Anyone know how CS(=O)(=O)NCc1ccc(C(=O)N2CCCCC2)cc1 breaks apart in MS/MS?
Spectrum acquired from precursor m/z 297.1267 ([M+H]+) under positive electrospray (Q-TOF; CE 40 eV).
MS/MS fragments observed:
91.0558 35 C7H7+
104.0508 15 C7H6N+
105.0581 13 C7H7N+
132.0455 100 C8H6NO+
174.1287 21 C12H16N+
189.1156 12 C12H15NO+
202.1234 26 C13H16NO+
212.0385 35 C9H10NO3S+
